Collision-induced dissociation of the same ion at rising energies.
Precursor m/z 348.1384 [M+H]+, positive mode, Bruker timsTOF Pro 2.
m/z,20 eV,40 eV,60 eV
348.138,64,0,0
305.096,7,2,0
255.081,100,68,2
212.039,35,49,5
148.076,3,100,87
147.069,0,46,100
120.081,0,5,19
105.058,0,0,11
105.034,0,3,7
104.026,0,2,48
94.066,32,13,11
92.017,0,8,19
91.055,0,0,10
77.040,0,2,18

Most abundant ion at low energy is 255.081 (C11H15N2O3S+); at high energy it is 147.069 (C9H9NO+).
Fragments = 255.081 C11H15N2O3S+; 212.039 C9H10NO3S+; 148.076 C9H10NO+; 147.069 C9H9NO+; 120.081 C8H10N+; 105.058 C7H7N+; 94.066 C6H8N+; 92.017 C2H6NOS+
Formula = C17H21N3O3S
Smiles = CC1c2cccn2CCN1C(=O)c1ccc(S(=O)(=O)N(C)C)cc1
